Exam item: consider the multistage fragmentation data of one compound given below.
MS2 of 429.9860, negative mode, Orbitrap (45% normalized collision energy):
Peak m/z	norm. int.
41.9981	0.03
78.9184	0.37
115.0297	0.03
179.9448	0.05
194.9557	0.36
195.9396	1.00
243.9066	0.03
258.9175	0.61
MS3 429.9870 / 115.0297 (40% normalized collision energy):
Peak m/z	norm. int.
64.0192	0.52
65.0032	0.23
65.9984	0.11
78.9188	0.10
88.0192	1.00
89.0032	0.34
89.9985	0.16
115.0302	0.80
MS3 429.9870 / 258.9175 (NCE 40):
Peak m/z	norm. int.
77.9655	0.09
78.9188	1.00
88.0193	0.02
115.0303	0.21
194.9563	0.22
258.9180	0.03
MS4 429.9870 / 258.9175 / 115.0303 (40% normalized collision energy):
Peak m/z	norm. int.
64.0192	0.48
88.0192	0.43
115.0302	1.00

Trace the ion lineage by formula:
C18H13BrN3O3S-, minus C11H9NO gives C7H4BrN2O2S-
Ionization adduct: [M-H]-. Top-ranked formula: C18H14BrN3O3S. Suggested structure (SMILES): Cc1cccc2c(CC(=O)NS(=O)(=O)c3cc(Br)cc(C#N)c3)c[nH]c12.
